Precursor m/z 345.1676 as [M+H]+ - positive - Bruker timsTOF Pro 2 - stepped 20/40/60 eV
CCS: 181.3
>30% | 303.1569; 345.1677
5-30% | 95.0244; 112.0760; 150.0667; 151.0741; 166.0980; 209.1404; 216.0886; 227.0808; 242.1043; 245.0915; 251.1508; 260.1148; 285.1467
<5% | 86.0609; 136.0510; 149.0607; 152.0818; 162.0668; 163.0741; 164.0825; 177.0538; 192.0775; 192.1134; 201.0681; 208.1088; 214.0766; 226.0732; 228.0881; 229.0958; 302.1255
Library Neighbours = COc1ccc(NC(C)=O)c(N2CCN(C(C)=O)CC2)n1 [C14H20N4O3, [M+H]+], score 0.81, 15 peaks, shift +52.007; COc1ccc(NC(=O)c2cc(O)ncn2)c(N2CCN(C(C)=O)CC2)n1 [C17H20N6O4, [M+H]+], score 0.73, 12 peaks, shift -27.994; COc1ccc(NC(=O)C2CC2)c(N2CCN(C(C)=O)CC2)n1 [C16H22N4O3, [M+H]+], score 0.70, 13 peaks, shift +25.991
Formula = C16H20N6O3
Groups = amide; methoxy; pyridine; piperazine; pyrazole
Smiles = COc1ccc(NC(=O)c2cc[nH]n2)c(N2CCN(C(C)=O)CC2)n1
